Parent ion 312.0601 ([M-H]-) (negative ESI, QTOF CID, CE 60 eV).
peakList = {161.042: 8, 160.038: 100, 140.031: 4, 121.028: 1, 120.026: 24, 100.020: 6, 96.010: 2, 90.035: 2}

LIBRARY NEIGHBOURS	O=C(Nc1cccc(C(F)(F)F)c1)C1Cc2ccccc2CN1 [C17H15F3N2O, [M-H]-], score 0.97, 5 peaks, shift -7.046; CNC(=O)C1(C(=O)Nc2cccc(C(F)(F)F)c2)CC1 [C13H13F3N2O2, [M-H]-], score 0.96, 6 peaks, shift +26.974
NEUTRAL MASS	313.0674
CANDIDATE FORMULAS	C13H10F3N3O3 (-0.2 ppm), C11H15N5O2S2 (+2.1 ppm), C11H7F4N7 (-8.1 ppm); 63 CHNOPSFCl formulas within 10 ppm
FORMULA	C13H10F3N3O3
FRAGMENTS	160.038 C7H5F3N-; 140.031 C7H4F2N-; 120.026 C7H3FN-; 100.020 C7H2N-
RDBE	9
GROUPS	amide, benzene ring, trifluoromethyl
SMILES	O=C(Cn1[nH]c(=O)ccc1=O)Nc1cccc(C(F)(F)F)c1
NAME	2-(3,6-dioxo-1,2,3,6-tetrahydropyridazin-1-yl)-N-[3-(trifluoromethyl)phenyl]acetamide
